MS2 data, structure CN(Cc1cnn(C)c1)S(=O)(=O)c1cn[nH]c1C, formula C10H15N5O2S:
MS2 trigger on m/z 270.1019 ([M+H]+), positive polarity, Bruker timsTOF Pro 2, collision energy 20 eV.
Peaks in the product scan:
strong (>30%): 145.0074 [C4H5N2O2S+] 188.0496 [C6H10N3O2S+] 270.1023 [C10H16N5O2S+]
medium (5-30%): 95.0612 [C5H7N2+] 124.0874 [C6H10N3+] 125.0959 147.0033
weak (<5%): 190.0470
